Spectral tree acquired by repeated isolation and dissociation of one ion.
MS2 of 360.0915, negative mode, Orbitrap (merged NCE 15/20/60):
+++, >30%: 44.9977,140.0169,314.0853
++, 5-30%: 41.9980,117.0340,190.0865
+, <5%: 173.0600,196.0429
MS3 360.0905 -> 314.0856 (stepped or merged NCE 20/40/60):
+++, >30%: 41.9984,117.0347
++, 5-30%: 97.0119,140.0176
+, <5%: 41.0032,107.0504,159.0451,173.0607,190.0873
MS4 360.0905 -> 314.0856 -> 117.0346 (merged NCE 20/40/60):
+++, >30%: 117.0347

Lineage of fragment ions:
C18H18NO5S- -(CH2O2)-> C17H16NO3S- -(C9H11NO2S)-> C8H5O-
ADDUCT	[M+HCOO]-
FORMULA	C17H17NO3S
SMILES	O=C(Cc1cccs1)NCCC(O)c1cc2ccccc2o1
